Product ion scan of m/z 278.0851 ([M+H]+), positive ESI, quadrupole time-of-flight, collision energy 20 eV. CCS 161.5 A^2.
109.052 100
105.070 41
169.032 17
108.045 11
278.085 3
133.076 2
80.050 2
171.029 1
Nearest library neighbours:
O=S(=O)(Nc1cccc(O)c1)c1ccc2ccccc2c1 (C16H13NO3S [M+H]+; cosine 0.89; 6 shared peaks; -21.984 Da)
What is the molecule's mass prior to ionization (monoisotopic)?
277.0773
Which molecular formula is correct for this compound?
C14H15NO3S
Write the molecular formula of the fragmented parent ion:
C14H16NO3S+
Major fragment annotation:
169.032 C8H9O2S+, 109.052 C6H7NO+, 108.045 C6H6NO+, 105.070 C8H9+
Chemical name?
N-(2-hydroxyphenyl)-2,4-dimethylbenzene-1-sulfonamide
Identify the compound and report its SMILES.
O=S(=O)(Nc1ccccc1O)c1ccc(C)cc1C
